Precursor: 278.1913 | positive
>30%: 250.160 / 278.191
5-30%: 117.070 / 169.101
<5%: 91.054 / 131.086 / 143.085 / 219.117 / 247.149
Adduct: [M+H]+
Candidate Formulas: C17H24FNO (-0.6 ppm), C20H23N (+3.5 ppm), C14H25F2NO2 (-4.7 ppm), C10H21F2N7 (+5.0 ppm)
Formula: C20H23N
Class: Anthracenes
Smiles: C(CCNC)C12CCC(c3ccccc31)c1ccccc12
Name: maprotiline
Instrument: Orbitrap ID-X
Collision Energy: 20% (normalized)
